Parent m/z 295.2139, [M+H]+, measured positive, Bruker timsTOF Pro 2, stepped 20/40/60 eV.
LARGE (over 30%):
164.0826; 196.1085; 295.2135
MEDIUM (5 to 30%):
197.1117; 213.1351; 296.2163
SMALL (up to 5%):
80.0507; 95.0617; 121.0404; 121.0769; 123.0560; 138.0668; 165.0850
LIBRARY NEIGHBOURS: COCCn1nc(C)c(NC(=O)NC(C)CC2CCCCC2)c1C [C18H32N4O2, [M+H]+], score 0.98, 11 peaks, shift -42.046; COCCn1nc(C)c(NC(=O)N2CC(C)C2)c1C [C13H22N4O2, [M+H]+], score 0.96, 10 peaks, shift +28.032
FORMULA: C15H26N4O2
SMILES: COCCn1nc(C)c(NC(=O)NC2CCCCC2)c1C
